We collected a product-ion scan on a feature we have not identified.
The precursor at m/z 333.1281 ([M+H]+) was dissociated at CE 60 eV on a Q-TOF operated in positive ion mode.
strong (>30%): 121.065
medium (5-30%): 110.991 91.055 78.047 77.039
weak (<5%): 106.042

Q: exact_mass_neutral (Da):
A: 332.1195
Q: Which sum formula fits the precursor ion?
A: C17H21N2O3S+
Q: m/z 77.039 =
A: C6H5+
Q: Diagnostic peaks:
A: 121.065 = methoxybenzyl; 91.055 = benzyl/tropylium; 77.039 = phenyl
Q: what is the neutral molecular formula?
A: C17H20N2O3S
Q: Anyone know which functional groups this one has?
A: amide, methoxy, benzene ring, thiophene
Q: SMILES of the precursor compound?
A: c1csc(C(=O)NCCCC(=O)NCc2ccc(OC)cc2)c1
Q: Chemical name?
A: N-[(4-methoxyphenyl)methyl]-4-[(thiophen-2-yl)formamido]butanamide
